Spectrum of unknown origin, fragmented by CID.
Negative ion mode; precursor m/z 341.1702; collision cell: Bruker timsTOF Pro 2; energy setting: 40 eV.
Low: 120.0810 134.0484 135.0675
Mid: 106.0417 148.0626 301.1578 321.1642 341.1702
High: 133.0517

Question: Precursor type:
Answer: [M-H]-
Question: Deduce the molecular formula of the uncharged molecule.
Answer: C15H21F3N6
Question: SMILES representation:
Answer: Cc1nnc2ccc(NCCC3CCN(CC(F)(F)F)CC3)nn12
Question: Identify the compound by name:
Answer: 3-methyl-N-{2-[1-(2,2,2-trifluoroethyl)piperidin-4-yl]ethyl}-[1,2,4]triazolo[4,3-b]pyridazin-6-amine
